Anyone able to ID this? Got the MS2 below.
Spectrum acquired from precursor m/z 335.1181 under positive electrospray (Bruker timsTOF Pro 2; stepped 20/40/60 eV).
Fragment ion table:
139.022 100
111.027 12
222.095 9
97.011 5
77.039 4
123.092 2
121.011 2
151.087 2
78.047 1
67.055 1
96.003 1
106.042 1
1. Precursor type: [M+H]+
2. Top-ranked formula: C15H18N4O3S
3. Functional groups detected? carboxylic acid; amide; piperidine; thiophene
4. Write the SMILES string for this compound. CCc1ccsc1C(=O)N1CCCC(n2cc(C(=O)O)nn2)C1
